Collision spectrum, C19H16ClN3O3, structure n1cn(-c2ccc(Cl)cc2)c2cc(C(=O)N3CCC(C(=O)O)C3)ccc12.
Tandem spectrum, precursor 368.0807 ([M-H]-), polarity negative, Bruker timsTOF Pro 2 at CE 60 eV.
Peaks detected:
S (>30%)	172.050; 214.098 [C12H12N3O-]; 225.022 [C13H6ClN2-]; 282.041 [C15H9ClN3O-]
M (5-30%)	117.048; 151.009; 160.050 [C8H6N3O-]; 172.055; 227.036 [C13H8ClN2-]; 228.044; 270.047 [C14H9ClN3O-]
W (<5%)	217.065; 227.043; 234.068 [C14H8N3O-]; 281.037
